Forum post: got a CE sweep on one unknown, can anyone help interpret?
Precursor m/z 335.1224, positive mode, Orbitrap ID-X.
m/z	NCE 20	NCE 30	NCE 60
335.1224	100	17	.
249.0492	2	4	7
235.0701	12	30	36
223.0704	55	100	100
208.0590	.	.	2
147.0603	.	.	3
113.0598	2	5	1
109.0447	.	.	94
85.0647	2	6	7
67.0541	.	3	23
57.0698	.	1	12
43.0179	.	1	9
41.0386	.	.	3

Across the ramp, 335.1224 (C17H20FN2O2S+) is the base peak at the low end and 223.0704 (C11H12FN2S+) at the high end.
- What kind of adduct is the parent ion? [M+H]+
- Assign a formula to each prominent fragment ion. 235.0701 C12H12FN2S+; 223.0704 C11H12FN2S+; 109.0447 C7H6F+; 67.0541 C5H7+; 57.0698 C4H9+
- Composition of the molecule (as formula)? C17H19FN2O2S
- Putative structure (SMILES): Cc1nc(NC(=O)C2CCCOC2)sc1Cc1ccc(F)cc1
